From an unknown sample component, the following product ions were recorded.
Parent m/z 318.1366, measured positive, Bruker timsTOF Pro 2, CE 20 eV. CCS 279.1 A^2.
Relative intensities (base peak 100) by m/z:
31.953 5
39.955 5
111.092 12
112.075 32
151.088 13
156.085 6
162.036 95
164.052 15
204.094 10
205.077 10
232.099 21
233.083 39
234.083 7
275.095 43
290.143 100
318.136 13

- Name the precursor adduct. [M+H]+
- Formula, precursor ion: C15H17FN5O2+
- Which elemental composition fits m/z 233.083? C11H10FN4O+
- Formula: C15H16FN5O2
- Which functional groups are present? amide; lactam; benzene ring; piperazine; aryl fluoride
- Translate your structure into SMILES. n1nc(C(=O)N2CCNC(=O)C2(C)C)cn1-c1ccc(F)cc1
